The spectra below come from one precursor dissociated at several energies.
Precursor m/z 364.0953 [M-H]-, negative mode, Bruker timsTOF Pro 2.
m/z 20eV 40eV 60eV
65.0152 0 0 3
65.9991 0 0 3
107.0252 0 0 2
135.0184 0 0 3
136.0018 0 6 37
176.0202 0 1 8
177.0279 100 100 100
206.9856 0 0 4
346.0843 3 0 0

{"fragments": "177.0279 C6H4F3N2O-", "formula": "C14H18F3N3O3S", "smiles": "O=C(CS(=O)Cc1nc(O)cc(C(F)(F)F)n1)NC1CCCCC1"}
